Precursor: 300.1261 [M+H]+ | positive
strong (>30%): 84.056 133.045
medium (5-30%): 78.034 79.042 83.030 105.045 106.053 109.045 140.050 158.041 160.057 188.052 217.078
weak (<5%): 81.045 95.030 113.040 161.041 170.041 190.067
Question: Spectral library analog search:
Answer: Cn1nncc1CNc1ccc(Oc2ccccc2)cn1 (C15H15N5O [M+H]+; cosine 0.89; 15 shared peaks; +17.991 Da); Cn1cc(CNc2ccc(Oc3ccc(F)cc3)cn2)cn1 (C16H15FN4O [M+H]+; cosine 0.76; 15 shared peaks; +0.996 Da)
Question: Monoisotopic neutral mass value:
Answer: 299.1182
Question: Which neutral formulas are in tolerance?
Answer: C17H18ClN3 (-0.3 ppm), C9H22ClN5O2S (+1.8 ppm), C15H14FN5O (+2.0 ppm), C10H14F5N5 (+6.3 ppm), C14H18FNO5 (+6.4 ppm); 30 CHNOPSFCl formulas within 10 ppm
Question: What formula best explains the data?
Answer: C15H14FN5O
Question: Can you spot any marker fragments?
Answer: 109.045 = fluorobenzyl
Question: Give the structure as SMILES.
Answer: Cn1nncc1CNc1ccc(Oc2ccc(F)cc2)cn1
Question: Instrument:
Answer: Bruker timsTOF Pro 2
Question: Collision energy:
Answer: 60 eV
Question: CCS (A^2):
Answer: 174.9
